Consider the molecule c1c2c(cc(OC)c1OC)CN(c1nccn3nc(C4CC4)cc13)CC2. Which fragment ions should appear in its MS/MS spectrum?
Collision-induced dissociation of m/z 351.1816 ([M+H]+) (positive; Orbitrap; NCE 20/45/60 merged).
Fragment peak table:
- <117.0698, 7>
- <120.0557, 7>
- <121.0648, 10>
- <131.0491, 6>
- <146.0725, 40>
- <150.0675, 8>
- <162.0676, 8>
- <165.0911, 13>
- <174.0902, 6>
- <177.0910, 59>
- <187.0979, 23>
- <351.1813, 100>
